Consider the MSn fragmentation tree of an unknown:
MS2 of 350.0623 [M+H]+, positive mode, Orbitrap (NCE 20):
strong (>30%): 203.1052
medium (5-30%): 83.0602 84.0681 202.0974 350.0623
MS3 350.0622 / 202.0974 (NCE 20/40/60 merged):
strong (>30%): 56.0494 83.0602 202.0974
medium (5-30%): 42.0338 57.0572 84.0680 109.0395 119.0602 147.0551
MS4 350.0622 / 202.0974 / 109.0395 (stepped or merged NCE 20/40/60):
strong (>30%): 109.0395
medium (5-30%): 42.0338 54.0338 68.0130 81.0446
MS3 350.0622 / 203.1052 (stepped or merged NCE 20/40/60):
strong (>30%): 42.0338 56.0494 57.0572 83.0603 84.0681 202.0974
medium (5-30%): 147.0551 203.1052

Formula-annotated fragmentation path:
C15H16N3O3S2+, minus C4H4O2S2 gives C11H12N3O+, minus C6H7N gives C5H5N2O+
C15H16N3O3S2+, minus C4H3O2S2 gives C11H13N3O+
{"formula": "C15H15N3O3S2", "smiles": "c1(-n2c(=O)c(NS(=O)(=O)c3cccs3)c(C)n2C)ccccc1"}
